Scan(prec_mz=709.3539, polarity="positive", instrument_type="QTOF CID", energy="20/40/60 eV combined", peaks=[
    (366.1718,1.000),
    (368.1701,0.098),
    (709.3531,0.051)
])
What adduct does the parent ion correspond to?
[2M+Na]+
Identify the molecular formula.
C17H29NO4S
Which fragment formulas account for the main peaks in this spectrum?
366.1718 C17H29NNaO4S+
